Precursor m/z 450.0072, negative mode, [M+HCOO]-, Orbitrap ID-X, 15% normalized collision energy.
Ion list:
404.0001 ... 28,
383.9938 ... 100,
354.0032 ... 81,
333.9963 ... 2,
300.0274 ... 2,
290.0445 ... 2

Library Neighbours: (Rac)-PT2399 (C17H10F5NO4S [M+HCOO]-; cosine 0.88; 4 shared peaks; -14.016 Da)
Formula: C16H8F5NO4S
Class: Organic oxygen compounds > Organooxygen compounds > Ethers
Groups: sulfone, alcohol, nitrile, benzene ring, aryl fluoride
Smiles: N#Cc1cc(F)cc(Oc2ccc3c(c2C(F)F)C(O)C(F)(F)S3(=O)=O)c1
Name: HIF-2alpha-IN-1
